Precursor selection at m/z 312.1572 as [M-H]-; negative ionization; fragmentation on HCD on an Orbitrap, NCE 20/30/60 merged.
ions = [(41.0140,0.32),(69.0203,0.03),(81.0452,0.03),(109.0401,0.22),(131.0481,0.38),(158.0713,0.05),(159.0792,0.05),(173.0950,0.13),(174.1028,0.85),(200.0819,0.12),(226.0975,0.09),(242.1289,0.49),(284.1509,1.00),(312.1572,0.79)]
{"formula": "C15H19N7O", "smiles": "CC(C)c1nc2ccc(NC(=O)CCCn3cnnn3)cc2[nH]1"}
